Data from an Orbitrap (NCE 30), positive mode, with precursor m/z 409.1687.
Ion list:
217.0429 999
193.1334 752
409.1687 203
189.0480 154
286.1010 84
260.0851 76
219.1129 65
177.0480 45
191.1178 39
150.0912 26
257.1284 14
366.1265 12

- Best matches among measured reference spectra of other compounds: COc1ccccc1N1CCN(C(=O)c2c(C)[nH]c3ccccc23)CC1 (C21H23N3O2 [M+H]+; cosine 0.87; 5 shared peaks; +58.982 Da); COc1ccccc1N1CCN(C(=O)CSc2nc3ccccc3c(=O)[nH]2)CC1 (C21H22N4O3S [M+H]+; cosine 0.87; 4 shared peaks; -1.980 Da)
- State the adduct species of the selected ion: [M+H]+
- Proposed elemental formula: C22H24N4O2S
- Precursor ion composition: C22H25N4O2S+
- Fragment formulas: 217.0429 C11H9N2OS+, 193.1334 C11H17N2O+, 189.0480 C10H9N2S+
